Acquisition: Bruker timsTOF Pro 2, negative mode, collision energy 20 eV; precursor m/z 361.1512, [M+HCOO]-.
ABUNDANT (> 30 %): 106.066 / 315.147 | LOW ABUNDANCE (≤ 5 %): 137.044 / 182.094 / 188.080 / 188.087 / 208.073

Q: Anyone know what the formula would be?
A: C16H20N4O3
Q: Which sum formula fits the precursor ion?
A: C17H21N4O5-
Q: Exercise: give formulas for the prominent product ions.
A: 315.147 C16H19N4O3-; 106.066 C7H8N-
Q: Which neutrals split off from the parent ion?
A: CH2O2 (formic acid from the adduct) to 315.147
Q: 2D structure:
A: Cc1noc(C2OCCC2CNC(=O)Cc2ccncc2C)n1
Q: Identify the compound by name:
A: N-{[(2S,3S)-2-(3-methyl-1,2,4-oxadiazol-5-yl)oxolan-3-yl]methyl}-2-(3-methylpyridin-4-yl)acetamide
